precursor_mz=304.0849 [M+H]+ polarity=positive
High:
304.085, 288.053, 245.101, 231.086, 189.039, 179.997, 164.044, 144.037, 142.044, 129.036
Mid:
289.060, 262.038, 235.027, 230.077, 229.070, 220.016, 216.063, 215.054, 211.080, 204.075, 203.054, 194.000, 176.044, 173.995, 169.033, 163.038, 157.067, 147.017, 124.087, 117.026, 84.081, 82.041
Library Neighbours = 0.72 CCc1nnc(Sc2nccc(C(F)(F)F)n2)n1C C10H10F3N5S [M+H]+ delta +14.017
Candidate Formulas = C10H19F2NO3S2 (+0.6 ppm), C12H15ClFN3O3 (-3.2 ppm), C10H15Cl2N7 (+3.4 ppm), C11H12F3N5S (+3.5 ppm), C10H14ClF4N3O (+4.9 ppm); 49 CHNOPSFCl formulas within 10 ppm
Formula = C11H12F3N5S
Fragments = 288.053 C10H9F3N5S+, 179.997 C5H3F3N2S+, 142.044 C5H8N3S+
Smiles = CC(C)c1nnc(Sc2nccc(C(F)(F)F)n2)n1C
Instrument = Bruker timsTOF Pro 2
Collision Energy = 40 eV
Ccs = 159.2
